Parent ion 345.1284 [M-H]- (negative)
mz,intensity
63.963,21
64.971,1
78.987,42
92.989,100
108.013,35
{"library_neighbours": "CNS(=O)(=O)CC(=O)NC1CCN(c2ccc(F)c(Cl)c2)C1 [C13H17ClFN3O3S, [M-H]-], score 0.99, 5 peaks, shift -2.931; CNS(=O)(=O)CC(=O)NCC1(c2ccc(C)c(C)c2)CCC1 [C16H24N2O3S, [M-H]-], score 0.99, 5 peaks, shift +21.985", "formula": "C18H22N2O3S", "precursor_ion": "C18H21N2O3S-", "fragments": "108.013 C2H6NO2S-, 92.989 CH3NO2S-, 78.987 CH3O2S-", "groups": "amide; sulfonamide; benzene ring", "smiles": "CNS(=O)(=O)CC(=O)NC(C)Cc1ccc(-c2ccccc2)cc1", "instrument": "Bruker timsTOF Pro 2", "collision_energy": "60 eV", "ccs": "188.1"}
